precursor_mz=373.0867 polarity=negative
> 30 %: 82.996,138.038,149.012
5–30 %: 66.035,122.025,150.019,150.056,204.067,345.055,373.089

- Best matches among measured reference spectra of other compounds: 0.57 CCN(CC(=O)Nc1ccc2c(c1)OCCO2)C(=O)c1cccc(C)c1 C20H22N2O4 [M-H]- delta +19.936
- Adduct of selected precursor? [M-H]-
- Neutral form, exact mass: 374.0936
- Molecular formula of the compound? C18H18N2O5S
- MS2 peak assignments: 345.055 C16H13N2O5S-; 149.012 C7H3NO3-; 138.038 C7H8NS-; 122.025 C6H4NO2-; 82.996 C4H3S-
- Tentative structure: O=C(Nc1ccc2c(c1)OCCO2)C1COCC(=O)N1Cc1cccs1
- Which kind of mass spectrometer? Orbitrap ID-X
- Which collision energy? 45% (normalized)
